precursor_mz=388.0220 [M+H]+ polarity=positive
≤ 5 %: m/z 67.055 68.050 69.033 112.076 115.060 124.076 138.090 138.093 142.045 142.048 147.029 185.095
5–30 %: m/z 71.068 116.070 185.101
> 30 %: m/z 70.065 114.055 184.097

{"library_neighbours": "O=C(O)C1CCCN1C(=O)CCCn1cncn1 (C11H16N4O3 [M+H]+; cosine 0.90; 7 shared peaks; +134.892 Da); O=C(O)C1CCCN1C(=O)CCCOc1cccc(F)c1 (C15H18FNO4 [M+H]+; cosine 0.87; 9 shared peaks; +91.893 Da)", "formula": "C15H18BrNO4S", "diagnostic_ions": "70.065 = pyrrolinium (proline/pyrrolidine immonium)", "groups": "carboxylic acid, amide, benzene ring, pyrrolidine, aryl bromide", "smiles": "O=C(O)C1CCCN1C(=O)CCCS(=O)c1ccc(Br)cc1", "name": "(2R)-1-[4-(4-bromobenzenesulfinyl)butanoyl]pyrrolidine-2-carboxylic acid", "instrument": "Bruker timsTOF Pro 2", "collision_energy": "60 eV", "ccs": "178.4"}
